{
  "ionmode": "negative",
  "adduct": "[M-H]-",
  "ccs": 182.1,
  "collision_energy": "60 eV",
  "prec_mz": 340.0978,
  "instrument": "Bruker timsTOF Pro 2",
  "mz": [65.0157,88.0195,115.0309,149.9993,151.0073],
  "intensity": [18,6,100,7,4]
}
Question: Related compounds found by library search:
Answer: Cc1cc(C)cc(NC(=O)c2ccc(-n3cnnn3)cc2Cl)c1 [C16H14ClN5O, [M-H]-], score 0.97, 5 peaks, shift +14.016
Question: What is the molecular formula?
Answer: C17H16ClN5O
Question: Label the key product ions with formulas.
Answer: 88.0195 C6H2N-
Question: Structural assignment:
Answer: n1ncn(-c2ccc(C(=O)Nc3ccccc3CCC)c(Cl)c2)n1
